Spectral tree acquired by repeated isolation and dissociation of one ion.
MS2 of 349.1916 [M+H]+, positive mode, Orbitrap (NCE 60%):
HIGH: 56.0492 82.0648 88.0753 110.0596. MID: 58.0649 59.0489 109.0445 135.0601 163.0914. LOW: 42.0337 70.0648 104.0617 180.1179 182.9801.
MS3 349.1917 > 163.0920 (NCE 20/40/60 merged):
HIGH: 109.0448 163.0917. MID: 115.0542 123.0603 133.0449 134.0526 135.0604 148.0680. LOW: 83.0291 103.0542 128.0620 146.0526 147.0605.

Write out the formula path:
C19H26FN2O3+ -(C8H14N2O3)-> C11H12F+
Which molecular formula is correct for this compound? C19H25FN2O3. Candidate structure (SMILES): COCCN1CC(C(=O)N2CCCC2Cc2cccc(F)c2)CC1=O.
